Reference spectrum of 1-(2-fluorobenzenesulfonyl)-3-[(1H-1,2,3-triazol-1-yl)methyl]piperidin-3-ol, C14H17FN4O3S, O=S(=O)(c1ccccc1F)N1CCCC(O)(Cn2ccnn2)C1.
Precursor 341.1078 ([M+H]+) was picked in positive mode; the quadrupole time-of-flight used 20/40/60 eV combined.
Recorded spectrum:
# HIGH (> 30 %)
95.0303 [C6H4F+] / 158.9918 [C6H4FO2S+] / 254.0654 [C12H13FNO2S+] / 341.1082 [C14H18FN4O3S+]
# MID (5–30 %)
94.0660 / 111.0250 / 123.0363 / 242.0659 [C11H13FNO2S+] / 272.0751 [C12H15FNO3S+] / 323.0980 [C14H16FN4O2S+]
# LOW (≤ 5 %)
70.0411 [C2H4N3+] / 75.0235 [C6H3+] / 84.0816 [C5H10N+] / 95.0736 / 96.0816 [C6H10N+] / 98.0612 [C5H8NO+] / 142.9974 [C6H4FOS+] / 202.0335 [C8H9FNO2S+]
CCS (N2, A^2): 171.8
